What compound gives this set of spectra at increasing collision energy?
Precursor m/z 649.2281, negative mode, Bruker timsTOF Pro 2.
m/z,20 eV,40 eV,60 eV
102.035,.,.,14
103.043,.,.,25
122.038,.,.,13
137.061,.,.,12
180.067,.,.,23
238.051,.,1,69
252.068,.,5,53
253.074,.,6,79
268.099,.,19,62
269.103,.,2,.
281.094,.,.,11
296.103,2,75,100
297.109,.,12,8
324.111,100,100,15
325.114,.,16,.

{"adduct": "[2M-H]-", "fragments": "324.111 C16H14N5O3-, 238.051 C14H8NO3-, 180.067 C9H10NO3-, 137.061 C8H9O2-, 103.043 C7H5N-, 102.035 C7H4N-", "formula": "C16H15N5O3", "smiles": "COc1cc(OC)cc(C(=O)Nc2cccc(-c3nnn[nH]3)c2)c1", "name": "3,5-dimethoxy-N-[3-(1H-1,2,3,4-tetrazol-5-yl)phenyl]benzamide"}
